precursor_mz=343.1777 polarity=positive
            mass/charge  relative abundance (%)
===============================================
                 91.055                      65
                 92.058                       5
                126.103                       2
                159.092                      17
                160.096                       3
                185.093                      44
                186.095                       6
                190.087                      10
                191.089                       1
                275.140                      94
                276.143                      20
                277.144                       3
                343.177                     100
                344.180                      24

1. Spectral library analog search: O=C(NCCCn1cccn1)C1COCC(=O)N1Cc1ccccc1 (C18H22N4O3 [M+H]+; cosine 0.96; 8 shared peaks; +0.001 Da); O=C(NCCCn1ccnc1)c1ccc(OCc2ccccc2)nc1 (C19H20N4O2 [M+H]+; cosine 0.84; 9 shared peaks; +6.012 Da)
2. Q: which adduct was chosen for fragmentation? [M+H]+
3. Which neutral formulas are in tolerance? C18H22N4O3 (+3.6 ppm), C14H27FO8 (+4.2 ppm), C18H30O2S2 (+5.0 ppm); 46 CHNOPSFCl formulas within 10 ppm
4. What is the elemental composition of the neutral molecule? C18H22N4O3
5. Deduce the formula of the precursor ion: C18H23N4O3+
6. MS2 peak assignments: 275.140 C15H19N2O3+, 190.087 C11H12NO2+, 185.093 C8H13N2O3+, 159.092 C10H11N2+, 91.055 C7H7+
7. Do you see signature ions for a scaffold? 91.055 = benzyl/tropylium
8. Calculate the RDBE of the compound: 10
9. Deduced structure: c1ccc(CN2C(=O)COCC2C(=O)NC(C)Cn2cccn2)cc1
10. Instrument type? Bruker timsTOF Pro 2
11. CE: 20 eV
12. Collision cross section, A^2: 176.3
